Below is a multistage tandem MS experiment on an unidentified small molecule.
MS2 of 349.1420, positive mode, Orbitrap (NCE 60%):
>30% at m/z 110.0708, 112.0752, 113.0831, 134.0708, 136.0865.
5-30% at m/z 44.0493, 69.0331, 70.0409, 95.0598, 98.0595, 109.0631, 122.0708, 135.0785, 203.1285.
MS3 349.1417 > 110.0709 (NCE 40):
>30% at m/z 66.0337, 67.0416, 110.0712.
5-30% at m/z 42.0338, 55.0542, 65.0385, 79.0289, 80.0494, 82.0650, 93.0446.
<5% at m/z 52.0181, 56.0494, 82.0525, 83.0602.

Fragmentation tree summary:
C17H22ClN4O2+ -(C12H14ClNO2)-> C5H8N3+
Which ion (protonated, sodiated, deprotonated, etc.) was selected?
[M+H]+
Assigned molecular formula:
C17H21ClN4O2
Give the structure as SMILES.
Cc1ccc(NCCNC(=O)C(C)(C)Oc2ccc(Cl)cc2)nn1
